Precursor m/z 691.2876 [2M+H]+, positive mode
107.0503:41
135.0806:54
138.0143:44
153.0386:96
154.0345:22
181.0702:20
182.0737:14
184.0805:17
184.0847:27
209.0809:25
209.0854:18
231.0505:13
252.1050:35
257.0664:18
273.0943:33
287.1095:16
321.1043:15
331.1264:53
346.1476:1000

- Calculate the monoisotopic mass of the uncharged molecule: 345.1399
- What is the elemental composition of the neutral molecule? C19H23NO3S
- Structure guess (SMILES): N(C)(Cc1ccc(S(C)=O)cc1)C(=O)C(C)(C)c1ccc(O)cc1
- Which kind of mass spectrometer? Bruker timsTOF Pro 2
- Collision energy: 20/40/60 eV combined
- CCS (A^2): 253.9
